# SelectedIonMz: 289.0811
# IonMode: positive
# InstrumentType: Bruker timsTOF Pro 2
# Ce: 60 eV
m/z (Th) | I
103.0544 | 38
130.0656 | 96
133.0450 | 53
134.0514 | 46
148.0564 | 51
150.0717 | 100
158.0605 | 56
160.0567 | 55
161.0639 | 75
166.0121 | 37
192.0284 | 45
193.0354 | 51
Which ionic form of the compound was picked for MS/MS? [M+H]+. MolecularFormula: C15H13FN2OS. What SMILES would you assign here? O=C1CCc2cc(-c3csc(C4CC4)n3)c(F)cc2N1. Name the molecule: 6-(2-cyclopropyl-1,3-thiazol-4-yl)-7-fluoro-1,2,3,4-tetrahydroquinolin-2-one.
